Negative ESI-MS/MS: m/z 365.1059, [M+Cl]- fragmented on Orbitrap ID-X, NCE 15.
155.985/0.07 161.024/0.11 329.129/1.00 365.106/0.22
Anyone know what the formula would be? C13H22N4O4S
Precursor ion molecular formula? C13H22ClN4O4S-
Product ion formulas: 329.129 C13H21N4O4S-
So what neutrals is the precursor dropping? ClH (hydrogen chloride) to 329.129
Annotated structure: CN(CC(=O)Nc1cnn(CC2CCOCC2)c1)S(C)(=O)=O
